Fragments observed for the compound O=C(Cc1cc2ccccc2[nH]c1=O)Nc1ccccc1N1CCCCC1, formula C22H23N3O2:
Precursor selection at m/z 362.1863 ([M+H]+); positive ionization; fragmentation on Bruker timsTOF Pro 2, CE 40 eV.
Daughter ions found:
130.0662 5 C9H8N+
158.0611 100 C10H8NO+
175.1233 3 C11H15N2+
177.1392 20 C11H17N2+
186.0559 13 C11H8NO2+
